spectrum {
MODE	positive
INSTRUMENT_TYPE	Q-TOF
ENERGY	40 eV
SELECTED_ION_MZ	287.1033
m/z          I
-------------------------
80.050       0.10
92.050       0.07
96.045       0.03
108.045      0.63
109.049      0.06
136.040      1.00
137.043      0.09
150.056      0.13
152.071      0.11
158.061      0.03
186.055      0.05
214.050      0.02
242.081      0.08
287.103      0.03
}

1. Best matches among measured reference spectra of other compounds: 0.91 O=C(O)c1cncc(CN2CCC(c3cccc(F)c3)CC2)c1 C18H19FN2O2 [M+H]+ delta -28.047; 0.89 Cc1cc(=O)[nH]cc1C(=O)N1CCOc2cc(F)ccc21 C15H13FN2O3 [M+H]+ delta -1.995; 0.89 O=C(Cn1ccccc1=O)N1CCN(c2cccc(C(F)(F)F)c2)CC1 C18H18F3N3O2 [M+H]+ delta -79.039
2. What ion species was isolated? [M+H]+
3. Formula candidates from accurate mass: C15H14N2O4 (+2.3 ppm), C9H16F2N2O6 (-5.7 ppm), C10H20F2N2OS2 (-8.7 ppm), C15H15ClN4 (-8.7 ppm), C8H19FN4O2S2 (+9.4 ppm); 40 CHNOPSFCl formulas within 10 ppm
4. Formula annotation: C15H14N2O4
5. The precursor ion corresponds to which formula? C15H15N2O4+
6. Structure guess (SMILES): O=c1cc(C)c(C(=O)Nc2ccc3c(c2)OCCO3)c[nH]1
